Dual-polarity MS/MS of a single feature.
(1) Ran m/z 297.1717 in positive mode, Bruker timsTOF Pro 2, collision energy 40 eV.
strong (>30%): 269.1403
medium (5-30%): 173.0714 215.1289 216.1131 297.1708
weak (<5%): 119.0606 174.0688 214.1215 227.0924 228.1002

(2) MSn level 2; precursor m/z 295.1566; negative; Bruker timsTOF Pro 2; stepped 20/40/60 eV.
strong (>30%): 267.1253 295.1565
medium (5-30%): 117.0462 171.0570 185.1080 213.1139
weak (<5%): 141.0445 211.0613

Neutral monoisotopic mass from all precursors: 314.1750 from 297.1717 as [M+H-H2O]+; 314.1744 from 295.1566 as [M-H-H2O]-.
Q: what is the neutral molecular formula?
C17H22N4O2
Formula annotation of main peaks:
from the [M-H-H2O]- precursor, 267.1253 C15H15N4O-, 213.1139 C12H13N4-
Proposed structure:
CN(C)CCn1ccc(C(=O)N2CCCc3cccc(O)c32)n1
